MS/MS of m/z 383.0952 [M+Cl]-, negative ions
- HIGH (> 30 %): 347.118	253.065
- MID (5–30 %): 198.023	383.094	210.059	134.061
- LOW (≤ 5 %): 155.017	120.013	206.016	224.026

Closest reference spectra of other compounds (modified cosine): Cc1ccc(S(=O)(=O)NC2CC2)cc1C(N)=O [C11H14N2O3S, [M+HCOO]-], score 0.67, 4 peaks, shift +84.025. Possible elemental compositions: C16H20N4O3S (+0.5 ppm), C11H23F3N4OS2 (-2.1 ppm), C13H18F2N4O5 (+3.7 ppm), C16H20F4N2S (-7.3 ppm), C12H22ClN6O2P (+7.9 ppm); 85 CHNOPSFCl formulas within 10 ppm. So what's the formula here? C16H20N4O3S. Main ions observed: 347.118 C16H19N4O3S-, 253.065 C11H13N2O3S-, 198.023 C8H8NO3S-. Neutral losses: ClH (hydrogen chloride) to 347.118. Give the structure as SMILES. Cc1ccc(S(=O)(=O)NC2CC2)cc1C(=O)NC(C)c1ncc[nH]1. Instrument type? Bruker timsTOF Pro 2. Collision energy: 20/40/60 eV combined. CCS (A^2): 184.5.
